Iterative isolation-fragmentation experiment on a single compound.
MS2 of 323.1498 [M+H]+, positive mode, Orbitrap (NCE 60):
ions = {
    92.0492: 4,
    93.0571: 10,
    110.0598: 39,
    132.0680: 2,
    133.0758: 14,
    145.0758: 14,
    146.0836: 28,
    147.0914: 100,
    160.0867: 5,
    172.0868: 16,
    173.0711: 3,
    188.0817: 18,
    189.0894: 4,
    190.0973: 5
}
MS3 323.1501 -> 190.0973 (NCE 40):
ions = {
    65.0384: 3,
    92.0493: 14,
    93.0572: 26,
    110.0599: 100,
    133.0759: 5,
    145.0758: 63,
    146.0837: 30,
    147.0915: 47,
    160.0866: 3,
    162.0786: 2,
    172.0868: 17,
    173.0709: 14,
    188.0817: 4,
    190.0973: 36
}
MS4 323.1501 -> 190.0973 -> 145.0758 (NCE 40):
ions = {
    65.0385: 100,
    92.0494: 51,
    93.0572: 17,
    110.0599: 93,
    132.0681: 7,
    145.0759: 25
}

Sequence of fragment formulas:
C18H19N4O2+ -(C8H7NO)-> C10H12N3O+ -(CH3NO)-> C9H9N2+
- Molecular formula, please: C18H18N4O2
- Suggested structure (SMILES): COc1ccccc1C=NNC(=O)c1c(C)nc2ccc(C)cn12
